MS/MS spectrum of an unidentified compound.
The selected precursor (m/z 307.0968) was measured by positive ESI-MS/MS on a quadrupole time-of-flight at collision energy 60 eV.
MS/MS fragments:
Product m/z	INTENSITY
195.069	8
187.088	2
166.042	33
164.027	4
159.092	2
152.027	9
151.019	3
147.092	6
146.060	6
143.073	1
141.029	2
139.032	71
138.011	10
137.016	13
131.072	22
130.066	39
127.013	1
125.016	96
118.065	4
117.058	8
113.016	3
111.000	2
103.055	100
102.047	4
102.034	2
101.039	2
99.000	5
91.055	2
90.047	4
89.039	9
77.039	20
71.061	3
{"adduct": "[M+H]+", "formula": "C14H15ClN4O2", "smiles": "Cc1noc(CN2CCNC(=O)C2c2ccccc2Cl)n1"}
